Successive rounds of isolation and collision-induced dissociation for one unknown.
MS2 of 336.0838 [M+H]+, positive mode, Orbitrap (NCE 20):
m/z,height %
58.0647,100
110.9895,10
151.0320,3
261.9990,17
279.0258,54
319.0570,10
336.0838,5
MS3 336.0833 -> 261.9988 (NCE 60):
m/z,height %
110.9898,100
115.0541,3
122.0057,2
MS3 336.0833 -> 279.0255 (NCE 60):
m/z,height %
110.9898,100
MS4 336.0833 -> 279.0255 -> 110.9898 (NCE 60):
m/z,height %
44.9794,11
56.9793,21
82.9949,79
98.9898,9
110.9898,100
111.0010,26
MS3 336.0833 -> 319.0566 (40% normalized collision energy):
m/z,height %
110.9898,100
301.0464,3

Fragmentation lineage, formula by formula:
C15H18N3O2S2+ -(C3H10N2)-> C12H8NO2S2+
C15H18N3O2S2+ -(C3H7N)-> C12H11N2O2S2+ -(C7H8N2OS)-> C5H3OS+
C15H18N3O2S2+ -(H3N)-> C15H15N2O2S2+
Q: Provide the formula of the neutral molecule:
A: C15H17N3O2S2
Q: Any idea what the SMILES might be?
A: CCN1CCc2c(sc(NC(=O)c3cccs3)c2C(N)=O)C1
